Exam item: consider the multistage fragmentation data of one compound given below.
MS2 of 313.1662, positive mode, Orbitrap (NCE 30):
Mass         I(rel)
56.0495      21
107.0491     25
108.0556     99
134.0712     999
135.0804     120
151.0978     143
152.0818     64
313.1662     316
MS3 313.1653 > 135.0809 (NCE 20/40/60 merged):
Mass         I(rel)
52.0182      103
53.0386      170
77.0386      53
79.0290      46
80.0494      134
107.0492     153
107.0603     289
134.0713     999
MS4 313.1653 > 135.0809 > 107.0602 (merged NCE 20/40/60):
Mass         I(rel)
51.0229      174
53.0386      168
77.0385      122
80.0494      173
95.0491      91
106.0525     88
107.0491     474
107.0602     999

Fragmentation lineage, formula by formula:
C17H21N4O2+ -(C8H10N4O)-> C9H11O+
ADDUCT: [M+H]+
FORMULA: C17H20N4O2
SMILES: CCOc1ccc(CC(=O)NC2CN(c3cnccn3)C2)cc1
